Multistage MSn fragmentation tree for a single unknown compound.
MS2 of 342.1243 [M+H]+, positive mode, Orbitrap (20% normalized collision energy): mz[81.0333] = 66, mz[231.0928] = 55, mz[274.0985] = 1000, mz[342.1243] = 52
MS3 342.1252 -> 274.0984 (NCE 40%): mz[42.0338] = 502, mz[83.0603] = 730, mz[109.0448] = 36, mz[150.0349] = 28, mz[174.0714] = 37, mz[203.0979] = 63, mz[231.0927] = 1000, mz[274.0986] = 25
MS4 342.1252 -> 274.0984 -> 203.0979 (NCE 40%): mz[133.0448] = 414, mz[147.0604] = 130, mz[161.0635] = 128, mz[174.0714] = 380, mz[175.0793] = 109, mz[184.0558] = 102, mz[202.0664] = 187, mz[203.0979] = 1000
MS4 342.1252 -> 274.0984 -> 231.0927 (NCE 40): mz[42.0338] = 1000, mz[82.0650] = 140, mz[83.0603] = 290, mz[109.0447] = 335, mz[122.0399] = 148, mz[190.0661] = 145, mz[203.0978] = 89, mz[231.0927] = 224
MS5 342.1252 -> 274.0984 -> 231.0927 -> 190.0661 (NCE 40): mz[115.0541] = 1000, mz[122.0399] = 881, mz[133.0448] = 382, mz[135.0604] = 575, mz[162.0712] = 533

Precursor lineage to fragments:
C18H17FN3O3+ -(C4H4O)-> C14H13FN3O2+ -(C2HNO2)-> C12H12FN2+
C18H17FN3O3+ -(C4H4O)-> C14H13FN3O2+ -(CHNO)-> C13H12FN2O+ -(C2H3N)-> C11H9FNO+
Question: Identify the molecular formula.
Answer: C18H16FN3O3
Question: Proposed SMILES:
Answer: C1(=O)NC(c2ccc(F)cc2)C2=C(CN(Cc3ccco3)C2=O)N1C
